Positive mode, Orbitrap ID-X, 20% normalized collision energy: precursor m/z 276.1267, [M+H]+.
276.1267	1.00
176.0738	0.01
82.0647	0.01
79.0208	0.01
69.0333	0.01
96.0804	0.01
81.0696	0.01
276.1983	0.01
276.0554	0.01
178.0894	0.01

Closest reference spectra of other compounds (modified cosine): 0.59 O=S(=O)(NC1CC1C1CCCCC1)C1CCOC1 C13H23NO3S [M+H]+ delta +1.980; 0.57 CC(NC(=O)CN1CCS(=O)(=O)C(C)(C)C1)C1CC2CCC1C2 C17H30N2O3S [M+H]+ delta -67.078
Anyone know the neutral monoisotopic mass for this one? 275.1191
Identify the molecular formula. C12H21NO4S
Which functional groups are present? amide; sulfone; piperidine
Structure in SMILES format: C1(CS(C)(=O)=O)CCN(C(=O)C2(C)COC2)CC1
